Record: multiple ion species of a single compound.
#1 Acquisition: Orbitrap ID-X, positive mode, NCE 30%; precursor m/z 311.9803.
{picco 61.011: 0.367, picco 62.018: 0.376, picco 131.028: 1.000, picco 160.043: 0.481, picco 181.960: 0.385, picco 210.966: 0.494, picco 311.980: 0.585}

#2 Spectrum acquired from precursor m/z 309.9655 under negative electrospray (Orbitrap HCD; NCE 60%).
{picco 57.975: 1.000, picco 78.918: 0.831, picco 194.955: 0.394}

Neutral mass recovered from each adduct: 310.9730 from 311.9803 as [M+H]+; 310.9728 from 309.9655 as [M-H]-.
{"formula": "C11H10BrN3OS", "fragments": "from the [M-H]- precursor, 78.918 Br-, 57.975 CNS-", "smiles": "CC1SC(NN=Cc2cccc(Br)c2)=NC1=O"}
